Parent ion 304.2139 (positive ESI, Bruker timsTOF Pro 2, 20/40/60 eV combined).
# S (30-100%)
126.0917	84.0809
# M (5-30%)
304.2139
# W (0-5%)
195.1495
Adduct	[M+H]+
Candidate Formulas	C13H26FN5O2 (-1.4 ppm), C16H25N5O (+2.4 ppm), C15H30ClN3O (-3.7 ppm), C11H25F4N5 (+6.6 ppm); 8 CHNOPSFCl formulas within 10 ppm
Formula	C16H25N5O
Fragments	126.0917 C7H12NO+, 84.0809 C5H10N+
Rdbe	7
Smiles	C1CC1c1n[nH]c(CN2CCCC2CN(C(C)=O)C2CC2)n1
